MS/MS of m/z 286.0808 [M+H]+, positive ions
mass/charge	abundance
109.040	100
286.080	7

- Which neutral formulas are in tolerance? C15H12FN3S (-0.3 ppm), C9H12ClN7O2 (-2.0 ppm), C12H10F3N3O2 (+3.6 ppm), C8H17FN3O3PS (+8.1 ppm), C7H13F2N5O3S (+9.8 ppm); 33 CHNOPSFCl formulas within 10 ppm
- Molecular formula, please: C12H10F3N3O2
- Key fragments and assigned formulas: 109.040 C5H5N2O+
- In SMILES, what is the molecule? Cc1nc(C(=O)Nc2cccc(OC(F)(F)F)c2)c[nH]1
- Which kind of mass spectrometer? Bruker timsTOF Pro 2
- CE: 20 eV
